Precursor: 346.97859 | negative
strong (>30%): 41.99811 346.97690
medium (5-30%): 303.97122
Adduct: [M-H]-. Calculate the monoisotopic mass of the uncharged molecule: 347.9858. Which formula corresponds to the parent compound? C13H9BrN4O3. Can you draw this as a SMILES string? O=C1CN(N=Cc2ncc(-c3ccc(Br)cc3)o2)C(=O)N1. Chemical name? Azumolene. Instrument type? Orbitrap ID-X. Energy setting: 20% (normalized).
